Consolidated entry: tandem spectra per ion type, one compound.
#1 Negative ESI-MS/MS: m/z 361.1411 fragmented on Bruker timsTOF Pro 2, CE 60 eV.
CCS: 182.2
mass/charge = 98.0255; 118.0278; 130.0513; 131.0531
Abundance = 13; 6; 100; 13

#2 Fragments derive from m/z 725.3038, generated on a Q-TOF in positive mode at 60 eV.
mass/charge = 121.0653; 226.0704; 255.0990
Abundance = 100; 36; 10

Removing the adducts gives 362.1484 from 361.1411 as [M-H]-, 362.1483 from 725.3038 as [2M+H]+.
1. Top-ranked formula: C18H22N2O6
2. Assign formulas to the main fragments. from the [2M+H]+ precursor, 255.0990 C11H15N2O5+; 226.0704 C10H12NO5+; 121.0653 C8H9O+
3. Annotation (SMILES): c1cc(CN2CC(C(=O)N3CCOC(C(=O)O)C3)CC2=O)ccc1OC
4. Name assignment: 4-{1-[(4-methoxyphenyl)methyl]-5-oxopyrrolidine-3-carbonyl}morpholine-2-carboxylic acid
